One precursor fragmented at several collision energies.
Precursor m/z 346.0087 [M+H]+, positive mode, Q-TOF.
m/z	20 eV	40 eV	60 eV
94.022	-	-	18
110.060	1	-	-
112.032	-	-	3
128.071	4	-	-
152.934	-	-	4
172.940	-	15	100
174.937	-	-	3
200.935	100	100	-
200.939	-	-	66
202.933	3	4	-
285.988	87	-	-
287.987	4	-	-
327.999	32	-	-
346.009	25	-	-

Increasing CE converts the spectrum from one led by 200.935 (C7H3BrFO+) to one led by 172.940 (C6H3BrF+).
Annotated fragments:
327.999 C13H12BrFNO3+; 285.988 C11H10BrFNO2+; 200.935 C7H3BrFO+; 172.940 C6H3BrF+; 94.022 C6H3F+
Chemical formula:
C13H13BrFNO4
Structure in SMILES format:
c1cc(Br)c(C(=O)N2CCOC(CC(=O)O)C2)cc1F
Identity:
2-[4-(2-bromo-5-fluorobenzoyl)morpholin-2-yl]acetic acid
